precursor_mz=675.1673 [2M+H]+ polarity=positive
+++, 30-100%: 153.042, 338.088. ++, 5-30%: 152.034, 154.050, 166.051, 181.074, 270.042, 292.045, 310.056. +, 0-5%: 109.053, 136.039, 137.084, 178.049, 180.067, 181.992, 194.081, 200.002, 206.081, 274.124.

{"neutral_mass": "337.0796", "formula": "C13H17F2NO5S", "precursor_ion": "C26H35F4N2O10S2+", "fragments": "154.050 C7H8NO3+; 152.034 C7H6NO3+; 136.039 C7H6NO2+; 109.053 C6H7NO+", "name": "ethyl 4-(3,3-difluorobutanesulfonamido)-3-hydroxybenzoate", "smiles": "CCOC(=O)c1ccc(NS(=O)(=O)CCC(C)(F)F)c(O)c1", "instrument": "Bruker timsTOF Pro 2", "collision_energy": "20/40/60 eV combined", "ccs": "238.5"}
